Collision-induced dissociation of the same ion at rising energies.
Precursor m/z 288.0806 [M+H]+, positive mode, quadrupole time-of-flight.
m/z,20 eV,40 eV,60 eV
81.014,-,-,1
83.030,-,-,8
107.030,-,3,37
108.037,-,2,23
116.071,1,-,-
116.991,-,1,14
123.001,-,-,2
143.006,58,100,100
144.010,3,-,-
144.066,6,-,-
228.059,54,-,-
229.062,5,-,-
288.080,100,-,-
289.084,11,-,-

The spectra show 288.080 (C13H16ClFNO3+) as the strongest signal at low energy, with 143.006 (C7H5ClF+) taking its place at high energy.
Interpreted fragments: 228.059 C11H12ClFNO+; 143.006 C7H5ClF+; 108.037 C7H5F+; 107.030 C7H4F+. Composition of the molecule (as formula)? C13H15ClFNO3. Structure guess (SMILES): c1(F)ccc(Cl)c(CN2CCOC(C(=O)OC)C2)c1. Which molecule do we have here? methyl 4-[(2-chloro-5-fluorophenyl)methyl]morpholine-2-carboxylate.
